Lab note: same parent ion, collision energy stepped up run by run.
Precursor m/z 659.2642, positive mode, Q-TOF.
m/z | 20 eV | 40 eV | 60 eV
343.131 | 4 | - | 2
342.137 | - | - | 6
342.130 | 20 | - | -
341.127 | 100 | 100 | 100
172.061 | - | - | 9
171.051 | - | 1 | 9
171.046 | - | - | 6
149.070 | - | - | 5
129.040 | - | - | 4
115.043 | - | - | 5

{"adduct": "[2M+Na]+", "formula": "C20H18N2O2", "smiles": "O=C(COc1ccccc1-c1ccccc1)NCc1ccccn1"}
